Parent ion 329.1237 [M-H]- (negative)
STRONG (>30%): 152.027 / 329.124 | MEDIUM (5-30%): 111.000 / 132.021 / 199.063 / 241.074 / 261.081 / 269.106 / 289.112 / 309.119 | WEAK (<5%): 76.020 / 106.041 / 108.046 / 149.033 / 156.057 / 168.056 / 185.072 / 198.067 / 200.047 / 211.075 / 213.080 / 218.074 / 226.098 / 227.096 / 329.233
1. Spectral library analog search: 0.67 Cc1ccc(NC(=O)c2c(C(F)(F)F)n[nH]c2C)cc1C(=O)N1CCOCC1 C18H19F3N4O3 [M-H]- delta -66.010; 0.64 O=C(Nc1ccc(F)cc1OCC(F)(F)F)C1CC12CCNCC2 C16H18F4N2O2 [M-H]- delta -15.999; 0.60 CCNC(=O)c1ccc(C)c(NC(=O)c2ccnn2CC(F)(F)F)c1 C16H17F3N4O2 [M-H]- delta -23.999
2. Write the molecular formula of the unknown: C14H17F3N4O2
3. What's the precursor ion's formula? C14H16F3N4O2-
4. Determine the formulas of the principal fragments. 309.119 C14H15F2N4O2-; 261.081 C12H10FN4O2-; 152.027 C6H3FN3O-
5. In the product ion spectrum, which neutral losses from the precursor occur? FH (hydrogen fluoride) to 309.119
6. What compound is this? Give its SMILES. Cc1[nH]nc(C(F)(F)F)c1C(=O)NC1CCC(=O)NC12CCC2
7. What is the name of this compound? 5-methyl-N-{6-oxo-5-azaspiro[3.5]nonan-9-yl}-3-(trifluoromethyl)-1H-pyrazole-4-carboxamide
8. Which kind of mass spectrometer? Bruker timsTOF Pro 2
9. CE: 20/40/60 eV combined
10. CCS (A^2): 171.2
